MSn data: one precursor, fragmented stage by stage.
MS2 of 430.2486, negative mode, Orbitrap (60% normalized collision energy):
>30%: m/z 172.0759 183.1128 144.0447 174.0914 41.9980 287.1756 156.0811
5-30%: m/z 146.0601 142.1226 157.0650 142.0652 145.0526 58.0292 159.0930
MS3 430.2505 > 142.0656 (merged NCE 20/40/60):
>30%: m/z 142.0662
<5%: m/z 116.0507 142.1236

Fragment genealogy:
C27H32N3O2- -(C17H24N2O2)-> C10H8N-
Adduct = [M-H]-
Formula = C27H33N3O2
Smiles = CC(C)CCNC(=O)C1(C)CCc2ccccc2C(=O)N1CCc1c[nH]c2ccccc12
